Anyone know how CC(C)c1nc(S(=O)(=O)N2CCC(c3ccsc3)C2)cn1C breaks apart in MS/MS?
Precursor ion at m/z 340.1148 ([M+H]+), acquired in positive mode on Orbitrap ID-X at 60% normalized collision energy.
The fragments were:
Less abundant (5-30%): 56.0492 97.0103 103.0538 137.0416 152.0525. Abundant (30-100%): 42.0336 123.0913 205.0641.
